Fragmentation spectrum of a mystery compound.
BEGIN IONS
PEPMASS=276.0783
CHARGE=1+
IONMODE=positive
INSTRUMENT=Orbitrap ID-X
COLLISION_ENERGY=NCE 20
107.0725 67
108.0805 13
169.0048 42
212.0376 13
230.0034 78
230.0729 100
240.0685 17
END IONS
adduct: [M+H]+
neutral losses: CH2O2 (formic acid (or H2O + CO)) to 230.0729
formula: C15H14ClNO2
smiles: Cc1ccccc1NC(C(=O)O)c1ccc(Cl)cc1
